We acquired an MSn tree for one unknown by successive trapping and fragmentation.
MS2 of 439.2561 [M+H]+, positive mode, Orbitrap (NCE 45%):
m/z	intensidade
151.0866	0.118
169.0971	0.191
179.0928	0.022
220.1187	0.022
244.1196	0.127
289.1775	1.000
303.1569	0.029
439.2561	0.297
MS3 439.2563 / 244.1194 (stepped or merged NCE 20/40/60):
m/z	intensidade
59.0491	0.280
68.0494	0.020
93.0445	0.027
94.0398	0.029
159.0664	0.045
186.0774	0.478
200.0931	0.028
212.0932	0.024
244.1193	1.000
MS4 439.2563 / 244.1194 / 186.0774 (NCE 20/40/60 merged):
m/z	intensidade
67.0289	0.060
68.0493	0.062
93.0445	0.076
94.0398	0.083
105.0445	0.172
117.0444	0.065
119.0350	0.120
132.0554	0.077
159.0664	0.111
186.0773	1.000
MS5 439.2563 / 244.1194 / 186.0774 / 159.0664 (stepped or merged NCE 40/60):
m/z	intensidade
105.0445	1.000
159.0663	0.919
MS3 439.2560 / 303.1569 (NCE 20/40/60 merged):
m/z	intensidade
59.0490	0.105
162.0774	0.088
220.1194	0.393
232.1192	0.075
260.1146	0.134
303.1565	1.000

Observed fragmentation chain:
C22H31N8O2+, minus C10H17N3O gives C12H14N5O+, minus C3H6O gives C9H8N5+, minus CHN gives C8H7N4+
C22H31N8O2+, minus C8H12N2 gives C14H19N6O2+
1. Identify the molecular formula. C22H30N8O2
2. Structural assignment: COCCn1cnc2c(N3CC4CN(C(=O)c5cc(C(C)(C)C)[nH]n5)CC4C3)ncnc21
